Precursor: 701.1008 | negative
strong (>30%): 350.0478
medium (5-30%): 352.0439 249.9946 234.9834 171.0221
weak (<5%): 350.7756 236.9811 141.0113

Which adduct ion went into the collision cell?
[2M-H]-
Deduce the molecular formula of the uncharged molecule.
C13H18ClNO6S
Precursor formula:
C26H35Cl2N2O12S2-
Main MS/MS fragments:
350.0478 C13H17ClNO6S-; 249.9946 C8H9ClNO4S-; 171.0221 C8H8ClO2-
Rings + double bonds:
5
Which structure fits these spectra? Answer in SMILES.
O=C(O)C(NS(=O)(=O)c1cc(Cl)c(OC)cc1OC)C(C)C
Name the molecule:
(2R)-2-(5-chloro-2,4-dimethoxybenzenesulfonamido)-3-methylbutanoic acid
Instrument:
Bruker timsTOF Pro 2
Energy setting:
stepped 20/40/60 eV
CCS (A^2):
251.2
